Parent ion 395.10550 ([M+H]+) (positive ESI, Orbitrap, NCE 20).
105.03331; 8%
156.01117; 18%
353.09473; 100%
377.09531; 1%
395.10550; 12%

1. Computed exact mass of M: 394.0987
2. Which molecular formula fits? C21H18N2O4S
3. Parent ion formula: C21H19N2O4S+
4. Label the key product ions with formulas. 353.09473 C19H17N2O3S+; 156.01117 C6H6NO2S+; 105.03331 C7H5O+
5. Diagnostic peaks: 105.03331 = benzoyl
6. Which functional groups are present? amide, ketone, aniline nitrogen, sulfonamide, benzene ring
7. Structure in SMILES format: CC(=O)Nc1ccc(S(=O)(=O)Nc2ccc(C(=O)c3ccccc3)cc2)cc1
